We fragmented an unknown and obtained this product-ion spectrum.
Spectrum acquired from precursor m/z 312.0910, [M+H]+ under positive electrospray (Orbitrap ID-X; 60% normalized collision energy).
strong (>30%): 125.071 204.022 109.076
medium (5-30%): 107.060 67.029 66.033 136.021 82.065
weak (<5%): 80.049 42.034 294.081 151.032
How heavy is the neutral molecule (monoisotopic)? 311.0841
Determine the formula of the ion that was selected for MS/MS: C15H14N5OS+
What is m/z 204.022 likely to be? C9H6N3OS+
Top-ranked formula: C15H13N5OS
What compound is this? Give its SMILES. Cc1cc(C)nc(C(=O)Nc2nc(-c3ccccn3)cs2)n1
